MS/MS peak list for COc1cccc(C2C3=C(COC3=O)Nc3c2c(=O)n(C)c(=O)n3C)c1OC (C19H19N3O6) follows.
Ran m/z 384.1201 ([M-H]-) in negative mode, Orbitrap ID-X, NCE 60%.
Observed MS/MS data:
* 41.998|4.2
* 133.040|42.9
* 135.055|5.0
* 145.039|4.1
* 163.050|16.0
* 187.037|16.6
* 189.029|8.2
* 190.061|100.0
* 192.076|10.1
* 202.061|26.3
* 208.071|11.3
* 218.055|5.2
* 236.065|4.5
* 246.050|19.4
* 309.073|4.4
* 310.081|4.9
